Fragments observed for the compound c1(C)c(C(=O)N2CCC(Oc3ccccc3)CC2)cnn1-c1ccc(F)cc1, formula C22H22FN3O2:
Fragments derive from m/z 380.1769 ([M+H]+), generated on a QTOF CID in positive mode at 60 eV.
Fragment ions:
95.030:9[C6H4F+] 134.041:19 136.056:22 147.038:6 148.056:23 151.067:11 160.044:9[C9H5FN2+] 163.040:8 174.059:10[C10H7FN2+] 175.067:16[C10H8FN2+] 176.051:5 203.062:100[C11H8FN2O+]
CCS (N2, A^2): 198.4
